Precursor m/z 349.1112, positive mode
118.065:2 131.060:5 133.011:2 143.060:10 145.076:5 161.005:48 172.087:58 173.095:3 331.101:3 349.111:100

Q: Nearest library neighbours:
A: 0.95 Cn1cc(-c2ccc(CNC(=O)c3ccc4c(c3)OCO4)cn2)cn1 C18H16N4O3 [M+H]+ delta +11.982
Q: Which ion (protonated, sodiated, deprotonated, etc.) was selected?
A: [M+H]+
Q: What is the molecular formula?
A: C19H16N4OS
Q: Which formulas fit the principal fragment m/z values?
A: 331.101 C19H15N4S+, 172.087 C10H10N3+, 161.005 C9H5OS+, 143.060 C9H7N2+
Q: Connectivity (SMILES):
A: Cn1cc(-c2ccc(CNC(=O)c3cc4ccccc4s3)cn2)cn1
Q: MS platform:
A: Orbitrap ID-X
Q: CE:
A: NCE 20/45/60 merged
